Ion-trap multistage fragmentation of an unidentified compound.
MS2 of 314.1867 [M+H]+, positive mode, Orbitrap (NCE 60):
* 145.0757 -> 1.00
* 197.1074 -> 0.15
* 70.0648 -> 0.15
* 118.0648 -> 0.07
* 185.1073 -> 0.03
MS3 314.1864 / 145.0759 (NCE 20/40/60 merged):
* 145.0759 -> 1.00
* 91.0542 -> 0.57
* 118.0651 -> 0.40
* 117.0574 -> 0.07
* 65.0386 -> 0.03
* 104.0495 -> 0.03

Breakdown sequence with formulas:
C18H24N3O2+, minus C9H15NO2 gives C9H9N2+
Formula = C18H23N3O2
Smiles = CC(C)(C)OC(=O)N1CCCC1c1ncc(-c2ccccc2)[nH]1
